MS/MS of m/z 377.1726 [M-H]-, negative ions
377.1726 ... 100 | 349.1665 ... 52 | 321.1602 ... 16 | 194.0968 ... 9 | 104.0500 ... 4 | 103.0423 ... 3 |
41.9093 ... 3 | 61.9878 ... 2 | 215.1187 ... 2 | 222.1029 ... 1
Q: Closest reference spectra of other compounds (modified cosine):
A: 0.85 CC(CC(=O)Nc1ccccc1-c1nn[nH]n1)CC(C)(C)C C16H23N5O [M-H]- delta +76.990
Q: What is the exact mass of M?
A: 378.1804
Q: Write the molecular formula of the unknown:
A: C20H22N6O2
Q: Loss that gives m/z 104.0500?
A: C13H15N5O2
Q: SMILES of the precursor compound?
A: O=C(CN1CCC(OCc2ccccc2)C1)Nc1cccc(-c2nn[nH]n2)c1
Q: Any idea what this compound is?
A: 2-[3-(benzyloxy)pyrrolidin-1-yl]-N-[3-(2H-1,2,3,4-tetrazol-5-yl)phenyl]acetamide
Q: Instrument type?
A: Orbitrap ID-X
Q: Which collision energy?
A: NCE 20%
